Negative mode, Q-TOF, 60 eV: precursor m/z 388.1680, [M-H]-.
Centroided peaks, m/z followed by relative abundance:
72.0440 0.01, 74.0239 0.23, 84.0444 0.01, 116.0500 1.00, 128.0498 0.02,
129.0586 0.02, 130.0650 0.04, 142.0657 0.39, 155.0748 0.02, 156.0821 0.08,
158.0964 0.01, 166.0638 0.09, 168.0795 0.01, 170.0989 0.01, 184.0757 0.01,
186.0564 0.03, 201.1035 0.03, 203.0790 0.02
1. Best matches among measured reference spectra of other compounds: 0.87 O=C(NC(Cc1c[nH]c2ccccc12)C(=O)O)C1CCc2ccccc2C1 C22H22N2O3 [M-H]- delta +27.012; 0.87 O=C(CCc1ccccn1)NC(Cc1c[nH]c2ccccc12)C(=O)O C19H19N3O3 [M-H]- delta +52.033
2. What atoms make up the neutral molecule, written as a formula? C23H23N3O3
3. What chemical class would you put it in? Organic acids and derivatives / Carboxylic acids and derivatives
4. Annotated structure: O=C(CCCc1c[nH]c2ccccc12)NC(Cc1c[nH]c2ccccc12)C(=O)O
